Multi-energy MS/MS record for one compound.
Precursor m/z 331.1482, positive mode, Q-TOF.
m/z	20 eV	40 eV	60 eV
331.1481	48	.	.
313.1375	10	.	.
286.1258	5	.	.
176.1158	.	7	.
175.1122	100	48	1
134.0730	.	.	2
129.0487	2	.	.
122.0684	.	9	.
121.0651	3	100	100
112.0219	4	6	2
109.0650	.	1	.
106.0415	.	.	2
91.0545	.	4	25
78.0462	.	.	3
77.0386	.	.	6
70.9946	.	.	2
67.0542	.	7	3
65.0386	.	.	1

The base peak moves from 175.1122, C12H15O+, at the lowest energy to 121.0651, C8H9O+, at the highest.
Adduct: [M+H]+
Fragments: 175.1122 C12H15O+; 121.0651 C8H9O+; 91.0545 C7H7+
Formula: C18H22N2O2S
Name: 1-(3-methoxyphenyl)-N-[(2-methyl-1,3-thiazol-4-yl)methyl]cyclopentane-1-carboxamide
Smiles: COc1cccc(C2(C(=O)NCc3csc(C)n3)CCCC2)c1
